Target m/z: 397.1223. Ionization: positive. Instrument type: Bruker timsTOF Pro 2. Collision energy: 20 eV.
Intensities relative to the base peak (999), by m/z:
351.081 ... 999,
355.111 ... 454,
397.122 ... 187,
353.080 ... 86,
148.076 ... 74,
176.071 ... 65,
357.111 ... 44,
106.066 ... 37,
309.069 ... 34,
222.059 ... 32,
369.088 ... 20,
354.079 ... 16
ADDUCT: [M+H]+
NEUTRAL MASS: 396.1144
CANDIDATE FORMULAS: C14H17F5N6S (-1.3 ppm), C21H20N2O4S (+1.6 ppm), C18H18F2N2O6 (+4.4 ppm); 183 CHNOPSFCl formulas within 10 ppm
FORMULA: C21H20N2O4S
PRECURSOR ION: C21H21N2O4S+
FRAGMENTS: 355.111 C19H19N2O3S+, 351.081 C19H15N2O3S+, 148.076 C9H10NO+
SMILES: CCOC(=O)c1cc2cc(NC(=O)Cc3ccc(NC(C)=O)cc3)ccc2s1
